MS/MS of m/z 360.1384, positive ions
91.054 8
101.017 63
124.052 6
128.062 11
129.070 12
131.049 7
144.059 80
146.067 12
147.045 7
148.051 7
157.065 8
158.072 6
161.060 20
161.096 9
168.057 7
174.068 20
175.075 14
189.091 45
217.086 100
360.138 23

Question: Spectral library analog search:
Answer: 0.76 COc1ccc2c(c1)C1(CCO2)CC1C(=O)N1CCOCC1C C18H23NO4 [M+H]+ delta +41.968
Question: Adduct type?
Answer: [M+H]+
Question: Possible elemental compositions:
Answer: C11H27ClN5O2PS (-0.1 ppm), C18H21N3O3S (+2.1 ppm), C15H19F6NO2 (-2.4 ppm), C13H28Cl2N3O2P (+4.2 ppm), C16H20F3N3OS (+8.9 ppm); 79 CHNOPSFCl formulas within 10 ppm
Question: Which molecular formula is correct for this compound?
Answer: C18H21N3O3S
Question: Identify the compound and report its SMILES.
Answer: C(C)(NC(=O)C1CC12CCOc1ccc(OC)cc12)c1nnc(C)s1
Question: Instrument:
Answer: Bruker timsTOF Pro 2
Question: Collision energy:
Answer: stepped 20/40/60 eV
Question: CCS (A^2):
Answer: 174.3
